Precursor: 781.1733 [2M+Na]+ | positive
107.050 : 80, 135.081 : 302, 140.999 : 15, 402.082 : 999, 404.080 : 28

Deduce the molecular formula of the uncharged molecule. C18H21NO4S2. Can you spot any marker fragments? 107.050 = hydroxybenzyl. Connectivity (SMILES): CCOc1ccc(CN(C(=O)c2cccs2)C2CCS(=O)(=O)C2)cc1. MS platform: Bruker timsTOF Pro 2. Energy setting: 60 eV. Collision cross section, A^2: 279.4.
